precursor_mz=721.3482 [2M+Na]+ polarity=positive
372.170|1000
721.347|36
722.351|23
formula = C21H23N3O2
instrument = Bruker timsTOF Pro 2
collision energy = 20 eV
ccs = 257.3
